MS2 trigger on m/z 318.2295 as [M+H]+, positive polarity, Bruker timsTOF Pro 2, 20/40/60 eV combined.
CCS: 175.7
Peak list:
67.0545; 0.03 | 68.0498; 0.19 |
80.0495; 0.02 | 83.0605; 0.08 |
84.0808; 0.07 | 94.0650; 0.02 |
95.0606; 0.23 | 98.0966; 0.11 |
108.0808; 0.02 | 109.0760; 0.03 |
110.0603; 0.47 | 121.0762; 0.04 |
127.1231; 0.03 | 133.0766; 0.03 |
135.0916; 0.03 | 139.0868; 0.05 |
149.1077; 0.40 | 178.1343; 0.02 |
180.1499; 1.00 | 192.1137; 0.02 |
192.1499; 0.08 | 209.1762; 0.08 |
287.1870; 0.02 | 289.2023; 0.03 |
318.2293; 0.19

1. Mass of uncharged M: 317.2216
2. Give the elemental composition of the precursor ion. C17H28N5O+
3. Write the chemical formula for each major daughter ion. 209.1762 C11H21N4+; 192.1499 C11H18N3+; 180.1499 C10H18N3+; 149.1077 C9H13N2+; 110.0603 C6H8NO+; 98.0966 C6H12N+; 95.0606 C5H7N2+; 68.0498 C4H6N+
4. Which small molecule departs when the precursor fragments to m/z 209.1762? C6H7NO
5. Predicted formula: C17H27N5O
6. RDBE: 7
7. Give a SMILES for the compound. Cc1noc(C)c1CNCC1CCCN(C)C1c1ccnn1C
